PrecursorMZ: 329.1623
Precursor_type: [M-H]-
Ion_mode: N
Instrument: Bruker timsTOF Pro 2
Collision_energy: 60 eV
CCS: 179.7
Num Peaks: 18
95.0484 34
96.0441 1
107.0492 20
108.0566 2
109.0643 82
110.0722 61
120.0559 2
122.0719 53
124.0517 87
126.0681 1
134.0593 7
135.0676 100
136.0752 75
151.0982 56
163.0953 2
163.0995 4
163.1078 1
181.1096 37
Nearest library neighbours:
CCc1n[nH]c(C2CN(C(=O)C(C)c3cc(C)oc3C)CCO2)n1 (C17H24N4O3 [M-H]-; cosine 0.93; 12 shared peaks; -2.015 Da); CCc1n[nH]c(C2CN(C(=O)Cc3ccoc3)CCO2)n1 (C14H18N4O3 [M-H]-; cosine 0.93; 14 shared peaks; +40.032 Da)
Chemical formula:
C17H22N4O3
Q: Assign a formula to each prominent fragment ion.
136.0752 C8H10NO-; 135.0676 C6H7N4-; 124.0517 C5H6N3O-; 110.0722 C5H8N3-; 109.0643 C7H9O-
Loss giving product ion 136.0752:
C9H11N3O2
Annotation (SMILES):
O(C)C(C(=O)N1CCOC(c2nc(CC)n[nH]2)C1)c1ccccc1
